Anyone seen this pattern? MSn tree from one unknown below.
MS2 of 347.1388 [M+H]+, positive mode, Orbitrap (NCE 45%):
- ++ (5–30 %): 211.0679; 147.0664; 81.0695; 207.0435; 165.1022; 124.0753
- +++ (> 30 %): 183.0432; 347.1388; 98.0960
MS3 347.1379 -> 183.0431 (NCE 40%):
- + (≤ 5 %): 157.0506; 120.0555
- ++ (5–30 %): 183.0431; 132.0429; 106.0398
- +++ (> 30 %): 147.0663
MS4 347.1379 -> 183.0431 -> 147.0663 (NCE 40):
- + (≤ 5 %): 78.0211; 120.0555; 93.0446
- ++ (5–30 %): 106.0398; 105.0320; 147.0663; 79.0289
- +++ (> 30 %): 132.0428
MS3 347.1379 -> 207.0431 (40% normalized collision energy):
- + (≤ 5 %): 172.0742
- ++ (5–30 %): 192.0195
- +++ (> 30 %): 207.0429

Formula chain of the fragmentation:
C16H20ClN6O+ -(C9H12N2O)-> C7H8ClN4+ -(ClH)-> C7H7N4+
C16H20ClN6O+ -(C7H12N2O)-> C9H8ClN4+
{"formula": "C16H19ClN6O", "smiles": "CC1CCN(C(=O)CC#N)CC1N(C)c1nc(Cl)nc2[nH]ccc12"}
